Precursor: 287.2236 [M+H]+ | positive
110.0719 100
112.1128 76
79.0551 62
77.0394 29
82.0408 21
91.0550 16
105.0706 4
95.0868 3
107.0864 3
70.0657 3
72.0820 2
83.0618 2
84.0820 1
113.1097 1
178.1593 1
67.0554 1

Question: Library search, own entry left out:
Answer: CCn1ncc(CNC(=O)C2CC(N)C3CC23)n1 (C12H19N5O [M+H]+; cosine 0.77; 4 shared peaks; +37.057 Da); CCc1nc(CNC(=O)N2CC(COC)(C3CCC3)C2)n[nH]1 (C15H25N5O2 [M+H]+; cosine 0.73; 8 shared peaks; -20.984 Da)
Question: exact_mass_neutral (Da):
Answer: 286.2157
Question: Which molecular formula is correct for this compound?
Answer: C17H26N4
Question: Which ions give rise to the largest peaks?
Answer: 112.1128 C7H14N+; 110.0719 C5H8N3+; 79.0551 C6H7+
Question: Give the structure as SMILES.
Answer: CC(C)C(NCC1CC2C=CC1C2)c1nnc2n1CCC2
Question: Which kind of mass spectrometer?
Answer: Bruker timsTOF Pro 2
Question: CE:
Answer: 60 eV
Question: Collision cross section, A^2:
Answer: 175.3
